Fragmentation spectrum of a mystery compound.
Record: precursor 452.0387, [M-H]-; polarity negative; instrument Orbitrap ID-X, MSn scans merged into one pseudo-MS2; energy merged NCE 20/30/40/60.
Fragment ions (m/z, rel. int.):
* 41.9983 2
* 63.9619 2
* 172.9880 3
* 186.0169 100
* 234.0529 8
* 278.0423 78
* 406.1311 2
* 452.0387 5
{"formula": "C18H13F6NO4S", "smiles": "N#Cc1c(Oc2cccc(OS(=O)(=O)CCCC(F)(F)F)c2)cccc1C(F)(F)F", "name": "BAY 59-3074"}
